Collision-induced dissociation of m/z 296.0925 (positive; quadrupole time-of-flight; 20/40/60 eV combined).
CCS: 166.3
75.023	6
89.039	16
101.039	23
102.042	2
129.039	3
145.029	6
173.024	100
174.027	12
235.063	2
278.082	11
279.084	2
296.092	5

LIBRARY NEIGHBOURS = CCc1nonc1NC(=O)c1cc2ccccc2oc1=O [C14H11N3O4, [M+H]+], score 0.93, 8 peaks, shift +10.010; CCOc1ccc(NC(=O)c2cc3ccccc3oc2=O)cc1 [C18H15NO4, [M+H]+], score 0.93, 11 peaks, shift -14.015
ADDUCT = [M+H]+
FORMULA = C17H13NO4
FRAGMENTS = 278.082 C17H12NO3+, 173.024 C10H5O3+, 145.029 C9H5O2+, 101.039 C8H5+, 89.039 C7H5+, 75.023 C6H3+
NEUTRAL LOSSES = H2O (water) to 278.082
SMILES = COc1cccc(NC(=O)c2cc3ccccc3oc2=O)c1
